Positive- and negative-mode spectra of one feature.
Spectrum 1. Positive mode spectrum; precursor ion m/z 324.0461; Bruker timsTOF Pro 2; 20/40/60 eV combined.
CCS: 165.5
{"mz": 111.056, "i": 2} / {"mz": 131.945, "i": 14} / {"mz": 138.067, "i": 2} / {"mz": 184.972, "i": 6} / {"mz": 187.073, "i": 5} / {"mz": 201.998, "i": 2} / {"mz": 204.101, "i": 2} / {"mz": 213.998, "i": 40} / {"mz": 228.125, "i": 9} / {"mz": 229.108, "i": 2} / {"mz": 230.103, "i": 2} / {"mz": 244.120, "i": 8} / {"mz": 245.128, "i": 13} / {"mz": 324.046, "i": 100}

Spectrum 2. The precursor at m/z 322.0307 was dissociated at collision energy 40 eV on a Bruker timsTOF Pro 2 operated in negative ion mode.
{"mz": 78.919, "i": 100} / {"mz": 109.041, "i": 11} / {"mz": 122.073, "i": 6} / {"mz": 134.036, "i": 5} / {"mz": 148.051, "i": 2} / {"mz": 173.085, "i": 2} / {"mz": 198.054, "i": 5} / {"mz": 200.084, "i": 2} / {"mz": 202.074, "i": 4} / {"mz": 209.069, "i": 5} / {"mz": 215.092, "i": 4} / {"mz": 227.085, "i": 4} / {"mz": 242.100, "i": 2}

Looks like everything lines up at 323.0388 from 324.0461 as [M+H]+, 323.0380 from 322.0307 as [M-H]- neutral.
Anyone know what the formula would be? C12H14BrN5O
Write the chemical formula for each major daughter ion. from the [M-H]- precursor, 215.092 C11H11N4O-, 209.069 C11H7N5-, 122.073 C6H8N3-, 109.041 C5H5N2O-, 78.919 Br-
Translate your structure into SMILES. n1c(C)nc(C)c(Br)c1NCc1nc(C)cc(=O)[nH]1
